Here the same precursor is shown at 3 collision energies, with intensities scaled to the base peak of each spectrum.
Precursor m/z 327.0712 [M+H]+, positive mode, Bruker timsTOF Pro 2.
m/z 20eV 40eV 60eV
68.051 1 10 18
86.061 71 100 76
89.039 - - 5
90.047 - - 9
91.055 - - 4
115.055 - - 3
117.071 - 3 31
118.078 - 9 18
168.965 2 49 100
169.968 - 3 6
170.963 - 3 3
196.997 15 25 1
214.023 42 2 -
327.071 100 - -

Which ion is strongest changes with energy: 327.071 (C14H20BrN2O2+) at the low end, 168.965 (C7H6Br+) at the high end.
1. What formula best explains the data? C14H19BrN2O2
2. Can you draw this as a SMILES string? CC(Cc1ccc(Br)cc1)NC(=O)C1CC(O)CN1
